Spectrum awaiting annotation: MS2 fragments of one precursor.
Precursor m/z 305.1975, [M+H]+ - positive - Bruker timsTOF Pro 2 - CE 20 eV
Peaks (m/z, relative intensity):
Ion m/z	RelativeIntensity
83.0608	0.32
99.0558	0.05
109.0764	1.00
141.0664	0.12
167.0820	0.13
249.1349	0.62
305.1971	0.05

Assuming [M+H]+, subtracting the adduct gives 305.1975 - 1.0073 = 304.1902 Da for the neutral.
The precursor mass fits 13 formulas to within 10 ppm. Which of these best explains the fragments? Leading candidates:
C16H24N4O2 +1.0 ppm, 100%
C13H25FN4O3 -2.8 ppm, 66%
C11H25ClN8 +3.8 ppm, 87%
C14H29N2O3P -4.5 ppm, 66%
Final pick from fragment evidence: C16H24N4O2, at +1.0 ppm, RDBE 7.
With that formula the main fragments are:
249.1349 C12H17N4O2+, loss of butene (C4H8)
167.0820 C8H11N2O2+, loss of C8H14N2
141.0664 C6H9N2O2+, loss of C10H16N2
109.0764 C6H9N2+, loss of C10H16N2O2
83.0608 C4H7N2+, loss of C12H18N2O2
Cleaved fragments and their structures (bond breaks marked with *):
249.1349 *n1cc(C(C)NC(=O)NCc2ccco2)c(C)n1
167.0820 *C(C)NC(=O)NCc1ccco1
141.0664 *NC(=O)NCc1ccco1
109.0764 *C(C)c1cn(*)nc1C
Annotated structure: 1-[1-(1-tert-butyl-3-methyl-1H-pyrazol-4-yl)ethyl]-3-[(furan-2-yl)methyl]urea (C16H24N4O2), Cc1nn(C(C)(C)C)cc1C(C)NC(=O)NCc1ccco1
Can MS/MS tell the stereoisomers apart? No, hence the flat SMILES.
